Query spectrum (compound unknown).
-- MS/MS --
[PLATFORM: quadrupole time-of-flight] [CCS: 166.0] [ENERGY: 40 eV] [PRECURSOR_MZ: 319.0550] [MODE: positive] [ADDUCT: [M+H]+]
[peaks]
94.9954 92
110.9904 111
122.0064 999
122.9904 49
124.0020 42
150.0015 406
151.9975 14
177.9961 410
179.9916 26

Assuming [M+H]+, subtracting the adduct gives 319.0550 - 1.0073 = 318.0477 Da for the neutral.
Elemental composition C15H11FN2O3S (+0.9 ppm, RDBE 11), picked from 88 formulas within 10 ppm.
Identify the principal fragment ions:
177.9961 C8H4NO2S+, loss of C7H8FNO
122.0064 C6H4NS+, loss of C9H8FNO3
Annotated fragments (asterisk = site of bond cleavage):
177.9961 *C(=O)c1ncoc1-c1cccs1
Formula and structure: C15H11FN2O3S; COc1cc(F)ccc1NC(=O)c1ncoc1-c1cccs1
